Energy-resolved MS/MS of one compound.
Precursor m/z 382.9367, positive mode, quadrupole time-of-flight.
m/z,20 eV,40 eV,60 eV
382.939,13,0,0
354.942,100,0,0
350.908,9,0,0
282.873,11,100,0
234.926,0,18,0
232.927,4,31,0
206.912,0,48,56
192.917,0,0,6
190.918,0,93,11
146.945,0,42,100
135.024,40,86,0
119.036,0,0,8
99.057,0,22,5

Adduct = [M+H]+
Fragments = 354.942 C9H12BrN2O4S2+, 282.873 C6H4BrO4S2+, 206.912 C5H4BrO2S+, 135.024 C3H7N2O2S+, 99.057 C4H7N2O+
Formula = C10H11BrN2O5S2
Smiles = COC(=O)c1cc(Br)c(S(=O)(=O)N2CCNC(=O)C2)s1
